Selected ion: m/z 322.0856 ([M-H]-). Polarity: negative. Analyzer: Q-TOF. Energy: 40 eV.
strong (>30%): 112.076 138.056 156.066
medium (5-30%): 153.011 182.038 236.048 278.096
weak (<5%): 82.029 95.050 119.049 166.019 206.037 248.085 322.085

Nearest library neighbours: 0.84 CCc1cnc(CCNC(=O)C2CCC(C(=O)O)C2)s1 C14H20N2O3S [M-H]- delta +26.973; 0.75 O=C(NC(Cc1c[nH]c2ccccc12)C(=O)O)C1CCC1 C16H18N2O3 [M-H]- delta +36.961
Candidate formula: C16H18ClNO4
Deduce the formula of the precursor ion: C16H17ClNO4-
Assign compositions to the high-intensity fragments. 182.038 C9H9ClNO-; 156.066 C7H10NO3-; 153.011 C8H6ClO-; 138.056 C7H8NO2-; 112.076 C6H10NO-
Candidate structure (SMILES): O=C(O)C1CCC(C(=O)NCc2cc(Cl)cc3c2OCC3)C1
Which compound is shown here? rac-(1R,3S)-3-{[(5-chloro-2,3-dihydro-1-benzofuran-7-yl)methyl]carbamoyl}cyclopentane-1-carboxylic acid
